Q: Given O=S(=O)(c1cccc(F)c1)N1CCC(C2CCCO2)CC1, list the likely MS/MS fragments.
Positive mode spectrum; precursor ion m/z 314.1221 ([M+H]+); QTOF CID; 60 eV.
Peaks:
74.016 64, 75.024 105, 77.040 47, 79.055 40, 82.066 31 "C5H8N+", 91.055 29, 93.070 23 "C7H9+", 95.030 1000 "C6H4F+", 123.037 27 "C3H9NO2S+"
